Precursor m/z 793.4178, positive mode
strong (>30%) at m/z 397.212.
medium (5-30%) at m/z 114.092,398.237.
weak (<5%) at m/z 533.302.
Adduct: [2M+H]+
Neutral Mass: 396.2049
Formula: C23H28N2O4
Smiles: CC1CN(Cc2ccc(C(=O)NC(Cc3ccccc3)C(=O)O)cc2)CC(C)O1
Instrument: Bruker timsTOF Pro 2
Collision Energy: 40 eV
Ccs: 286.6
